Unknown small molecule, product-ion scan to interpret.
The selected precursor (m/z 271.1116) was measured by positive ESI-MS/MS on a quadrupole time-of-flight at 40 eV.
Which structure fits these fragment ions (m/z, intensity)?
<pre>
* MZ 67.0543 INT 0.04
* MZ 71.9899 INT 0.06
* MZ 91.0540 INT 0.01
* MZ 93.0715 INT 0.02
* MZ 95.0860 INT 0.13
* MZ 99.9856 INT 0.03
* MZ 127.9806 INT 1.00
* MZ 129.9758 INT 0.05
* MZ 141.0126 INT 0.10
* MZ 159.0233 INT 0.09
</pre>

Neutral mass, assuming [M+H]+: 271.1116 - 1.0073 = 270.1043 Da.
27 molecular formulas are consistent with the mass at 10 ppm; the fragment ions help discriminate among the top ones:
C12H18N2O3S +1.9 ppm, 97%
C7H19ClN6OS +5.1 ppm, 93%
C9H17ClF2N4O -5.8 ppm, 87%
C12H18N2O3S is favoured by the fragmentation data (+1.9 ppm; RDBE 5).
Assigned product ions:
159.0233 C5H7N2O2S+, loss of C7H12O
141.0126 C5H5N2OS+, loss of C7H14O2
127.9806 C4H2NO2S+, loss of C8H17NO
95.0860 C7H11+, loss of C5H8N2O3S
71.9899 C2H2NS+, loss of C10H17NO3
Give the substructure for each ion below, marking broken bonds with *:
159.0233 *N(C)C(=O)c1csc(=O)[nH]1
127.9806 *C(=O)c1csc(=O)[nH]1
95.0860 *CC1CCC(*)CC1
Match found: C12H18N2O3S / CN(C(=O)c1csc(=O)[nH]1)C1CCC(CO)CC1
